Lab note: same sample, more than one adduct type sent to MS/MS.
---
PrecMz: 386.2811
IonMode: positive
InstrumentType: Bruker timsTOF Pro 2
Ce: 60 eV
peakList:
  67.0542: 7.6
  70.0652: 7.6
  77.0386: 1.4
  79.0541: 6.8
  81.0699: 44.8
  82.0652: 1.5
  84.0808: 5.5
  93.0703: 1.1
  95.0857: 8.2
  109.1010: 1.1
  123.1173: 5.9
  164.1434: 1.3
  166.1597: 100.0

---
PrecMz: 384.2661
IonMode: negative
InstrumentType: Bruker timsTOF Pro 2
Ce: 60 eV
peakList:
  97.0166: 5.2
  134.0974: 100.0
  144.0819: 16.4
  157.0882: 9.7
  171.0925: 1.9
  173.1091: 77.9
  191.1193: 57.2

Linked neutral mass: 385.2738 from 386.2811 as [M+H]+; 385.2734 from 384.2661 as [M-H]-
1. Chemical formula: C23H35N3O2
2. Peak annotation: from the [M+H]+ precursor, 166.1597 C11H20N+; 95.0857 C7H11+; 81.0699 C6H9+; 70.0652 C4H8N+; 67.0542 C5H7+
3. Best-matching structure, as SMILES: Cc1cc(C)c(NC(=O)CNC(=O)CN2CCC3(CCCCCC3)C2)c(C)c1
